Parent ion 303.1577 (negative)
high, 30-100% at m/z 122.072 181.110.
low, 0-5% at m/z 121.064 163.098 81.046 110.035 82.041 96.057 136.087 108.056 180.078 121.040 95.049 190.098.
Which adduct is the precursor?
[M-H]-
Candidate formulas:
C14H20N6O2 (+0.7 ppm), C13H25ClN4O2 (-5.4 ppm), C8H22F2N6O4 (-6.8 ppm); 23 CHNOPSFCl formulas within 10 ppm
Formula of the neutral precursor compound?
C14H20N6O2
Assigned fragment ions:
181.110 C8H13N4O-; 163.098 C8H11N4-; 122.072 C6H8N3-
Translate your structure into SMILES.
Cc1n[nH]c(C2CCC(CNC(=O)Cn3nccc3C)O2)n1
Q: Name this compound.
N-{[(2R,5S)-5-(3-methyl-1H-1,2,4-triazol-5-yl)oxolan-2-yl]methyl}-2-(5-methyl-1H-pyrazol-1-yl)acetamide
Which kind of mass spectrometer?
Bruker timsTOF Pro 2
Energy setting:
40 eV
CCS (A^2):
171.6
